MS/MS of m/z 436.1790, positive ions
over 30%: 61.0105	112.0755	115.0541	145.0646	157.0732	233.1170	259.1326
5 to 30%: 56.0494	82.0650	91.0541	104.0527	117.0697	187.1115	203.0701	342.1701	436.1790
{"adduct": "[M+H]+", "formula": "C22H29NO6S", "name": "EiM07-16990", "smiles": "CCCCc1cc(=O)oc2c(C)c(OC(C)C(=O)NC(CCSC)C(=O)O)ccc12", "instrument": "Orbitrap ID-X, MSn scans merged into one pseudo-MS2", "collision_energy": "stepped or merged NCE 20/30/40/60"}
